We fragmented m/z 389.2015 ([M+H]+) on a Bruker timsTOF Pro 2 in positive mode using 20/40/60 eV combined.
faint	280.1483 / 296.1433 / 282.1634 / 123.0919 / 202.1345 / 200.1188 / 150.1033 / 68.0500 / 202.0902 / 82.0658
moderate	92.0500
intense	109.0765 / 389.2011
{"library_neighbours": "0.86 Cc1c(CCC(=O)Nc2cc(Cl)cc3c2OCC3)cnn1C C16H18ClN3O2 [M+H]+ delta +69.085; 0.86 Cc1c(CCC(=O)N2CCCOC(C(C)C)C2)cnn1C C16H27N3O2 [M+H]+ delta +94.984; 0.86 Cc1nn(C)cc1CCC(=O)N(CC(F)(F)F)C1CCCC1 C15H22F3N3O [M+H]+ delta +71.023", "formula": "C20H28N4O2S", "smiles": "Cc1c(CN2CCOC3(CCS(=O)(=Nc4ccccc4)CC3)C2)cnn1C"}
